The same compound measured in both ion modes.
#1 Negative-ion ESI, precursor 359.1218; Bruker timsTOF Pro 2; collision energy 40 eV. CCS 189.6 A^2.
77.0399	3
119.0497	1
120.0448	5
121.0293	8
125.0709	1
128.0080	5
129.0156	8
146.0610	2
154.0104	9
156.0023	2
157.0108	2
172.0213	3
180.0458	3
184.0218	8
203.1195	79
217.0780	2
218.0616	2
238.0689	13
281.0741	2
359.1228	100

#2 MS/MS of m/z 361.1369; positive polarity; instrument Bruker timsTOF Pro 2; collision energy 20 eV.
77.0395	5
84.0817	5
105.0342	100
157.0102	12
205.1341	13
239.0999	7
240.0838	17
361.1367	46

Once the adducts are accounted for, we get 360.1291 from 359.1218 as [M-H]-, 360.1296 from 361.1369 as [M+H]+.
Question: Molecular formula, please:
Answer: C19H18F2N2O3
Question: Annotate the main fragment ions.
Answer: from the [M+H]+ precursor, 240.0838 C12H12F2NO2+, 239.0999 C12H13F2N2O+, 205.1341 C12H17N2O+, 157.0102 C7H3F2O2+, 84.0817 C5H10N+
Question: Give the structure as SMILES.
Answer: Oc1c(F)cc(C(=O)N2CCC(NC(=O)c3ccccc3)CC2)cc1F
Question: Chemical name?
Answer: N-[1-(3,5-difluoro-4-hydroxybenzoyl)piperidin-4-yl]benzamide
